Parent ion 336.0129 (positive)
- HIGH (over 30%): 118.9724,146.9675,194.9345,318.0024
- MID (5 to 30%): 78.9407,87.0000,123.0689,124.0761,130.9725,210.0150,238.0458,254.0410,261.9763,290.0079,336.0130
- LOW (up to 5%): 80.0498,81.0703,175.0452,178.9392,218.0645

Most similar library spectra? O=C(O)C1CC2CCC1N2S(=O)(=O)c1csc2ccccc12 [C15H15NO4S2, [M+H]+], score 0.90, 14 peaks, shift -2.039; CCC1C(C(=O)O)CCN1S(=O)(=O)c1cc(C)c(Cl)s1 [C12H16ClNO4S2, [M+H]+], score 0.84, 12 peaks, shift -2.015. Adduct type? [M+H]+. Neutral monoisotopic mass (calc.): 335.0053. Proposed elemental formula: C12H14ClNO4S2. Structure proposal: Cc1cc(S(=O)(=O)N2C3CCC2C(C(=O)O)C3)sc1Cl. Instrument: Bruker timsTOF Pro 2. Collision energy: stepped 20/40/60 eV. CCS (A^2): 165.0.
